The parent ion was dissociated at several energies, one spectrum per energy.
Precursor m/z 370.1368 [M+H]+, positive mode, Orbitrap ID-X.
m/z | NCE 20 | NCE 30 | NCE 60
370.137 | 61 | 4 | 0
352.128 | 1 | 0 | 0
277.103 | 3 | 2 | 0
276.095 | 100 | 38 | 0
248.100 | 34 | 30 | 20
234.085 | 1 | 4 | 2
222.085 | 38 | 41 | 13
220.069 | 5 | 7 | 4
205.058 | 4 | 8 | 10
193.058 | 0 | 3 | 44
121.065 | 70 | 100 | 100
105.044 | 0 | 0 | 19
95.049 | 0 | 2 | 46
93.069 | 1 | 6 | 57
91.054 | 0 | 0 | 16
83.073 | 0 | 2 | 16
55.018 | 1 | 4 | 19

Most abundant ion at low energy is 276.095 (C11H13F3N3O2+); at high energy it is 121.065 (C8H9O+).
Formula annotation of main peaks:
276.095 C11H13F3N3O2+, 248.100 C10H13F3N3O+, 222.085 C8H11F3N3O+, 205.058 C8H8F3N2O+, 193.058 C7H8F3N2O+, 121.065 C8H9O+, 105.044 C6H5N2+, 95.049 C6H7O+
Molecular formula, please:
C17H18F3N3O3
Proposed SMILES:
CC(Oc1ccccc1)C(=O)N1CCCC(c2nnc(C(F)(F)F)o2)C1
